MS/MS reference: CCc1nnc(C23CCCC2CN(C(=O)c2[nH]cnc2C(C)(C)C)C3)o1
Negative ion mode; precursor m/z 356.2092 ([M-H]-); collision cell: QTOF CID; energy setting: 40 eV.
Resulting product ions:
big peaks [above 30% of base peak]: [285.172]
mid-size peaks [5-30%]: [258.162 [C15H20N3O-], 356.210 [C19H26N5O2-], 135.054 [C7H7N2O-]]
small peaks [below 5%]: [218.126, 341.184 [C18H23N5O2-]]
